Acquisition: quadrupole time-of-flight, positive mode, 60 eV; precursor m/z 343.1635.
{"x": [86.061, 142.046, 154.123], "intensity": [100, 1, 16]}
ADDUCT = [M+H]+
FORMULA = C17H21F3N2O2
FRAGMENTS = 154.123 C9H16NO+; 86.061 C4H8NO+
RDBE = 7
SMILES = C1OCCN(C2CCCC2)C1C(=O)Nc1cccc(C(F)(F)F)c1
